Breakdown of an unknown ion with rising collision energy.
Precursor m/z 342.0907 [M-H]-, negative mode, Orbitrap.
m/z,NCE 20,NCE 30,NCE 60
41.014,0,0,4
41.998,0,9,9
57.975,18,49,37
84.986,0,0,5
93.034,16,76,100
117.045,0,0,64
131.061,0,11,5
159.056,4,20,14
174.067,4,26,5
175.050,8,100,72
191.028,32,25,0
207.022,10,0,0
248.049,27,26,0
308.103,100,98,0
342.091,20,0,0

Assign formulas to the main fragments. 248.049 C11H10N3O2S-; 207.022 C9H7N2O2S-; 191.028 C9H7N2OS-; 131.061 C8H7N2-; 117.045 C7H5N2-; 93.034 C6H5O-; 57.975 CNS-
Formula: C17H17N3O3S
SMILES: Cc1ccc(C(=O)NNC(=S)NC(=O)COc2ccccc2)cc1
